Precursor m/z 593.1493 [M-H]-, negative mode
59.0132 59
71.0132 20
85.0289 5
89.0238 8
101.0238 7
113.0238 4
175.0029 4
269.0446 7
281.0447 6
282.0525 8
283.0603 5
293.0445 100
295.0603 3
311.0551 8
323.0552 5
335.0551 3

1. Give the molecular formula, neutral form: C27H30O15
2. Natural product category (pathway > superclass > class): Shikimates and Phenylpropanoids > Flavonoids > Flavones
3. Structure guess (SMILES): O=c1cc(-c2ccc(O)cc2)oc2cc(O)c(C3OC(CO)C(O)C(O)C3OC3OC(CO)C(O)C(O)C3O)c(O)c12
4. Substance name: Meloside A
5. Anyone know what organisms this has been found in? Cucumis sativus, Cucumis melo
6. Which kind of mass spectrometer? Orbitrap ID-X
7. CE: 60% (normalized)
